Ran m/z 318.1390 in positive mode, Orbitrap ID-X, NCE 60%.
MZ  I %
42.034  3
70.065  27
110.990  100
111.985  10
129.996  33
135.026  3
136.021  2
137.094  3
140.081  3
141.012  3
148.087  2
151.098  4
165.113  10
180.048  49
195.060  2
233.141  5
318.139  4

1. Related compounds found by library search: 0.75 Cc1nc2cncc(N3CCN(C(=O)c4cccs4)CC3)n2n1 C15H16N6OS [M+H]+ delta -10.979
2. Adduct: [M+H]+
3. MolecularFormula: C15H19N5OS
4. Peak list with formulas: 180.048 C9H10NOS+; 110.990 C5H3OS+; 70.065 C4H8N+
5. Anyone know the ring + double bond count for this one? 9
6. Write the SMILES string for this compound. CN(C)c1cc(N2CCN(C(=O)c3cccs3)CC2)cnn1
